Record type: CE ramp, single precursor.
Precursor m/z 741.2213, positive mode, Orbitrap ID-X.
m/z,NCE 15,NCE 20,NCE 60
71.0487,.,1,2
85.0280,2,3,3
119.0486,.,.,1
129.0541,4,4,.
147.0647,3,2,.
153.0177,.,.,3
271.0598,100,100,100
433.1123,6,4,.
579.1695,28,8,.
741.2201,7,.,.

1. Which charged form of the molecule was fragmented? [M+H]+
2. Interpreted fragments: 579.1695 C27H31O14+; 271.0598 C15H11O5+
3. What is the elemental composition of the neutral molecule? C33H40O19
4. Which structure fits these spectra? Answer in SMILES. CC1OC(OC2C(Oc3cc(O)c4c(=O)cc(-c5ccc(O)cc5)oc4c3)OC(COC3OC(CO)C(O)C(O)C3O)C(O)C2O)C(O)C(O)C1O
